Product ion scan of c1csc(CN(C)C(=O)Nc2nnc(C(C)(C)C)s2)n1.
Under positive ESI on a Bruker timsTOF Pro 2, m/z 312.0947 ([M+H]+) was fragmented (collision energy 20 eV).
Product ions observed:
129.0488; I=100 | 184.0543; I=94 | 86.0066; I=18
